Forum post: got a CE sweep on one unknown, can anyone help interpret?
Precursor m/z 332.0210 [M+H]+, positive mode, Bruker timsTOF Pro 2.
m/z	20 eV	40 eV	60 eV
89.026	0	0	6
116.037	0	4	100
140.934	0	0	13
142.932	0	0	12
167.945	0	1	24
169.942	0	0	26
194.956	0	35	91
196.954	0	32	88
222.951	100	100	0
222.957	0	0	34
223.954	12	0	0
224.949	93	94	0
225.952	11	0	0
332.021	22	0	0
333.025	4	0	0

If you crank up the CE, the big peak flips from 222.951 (C8H4BrN2O+) to 116.037 (C7H4N2+).
Formula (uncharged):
C12H12BrF2N3O
Canonical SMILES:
CCN(CC(F)F)C(=O)c1cc(Br)cc2[nH]cnc12
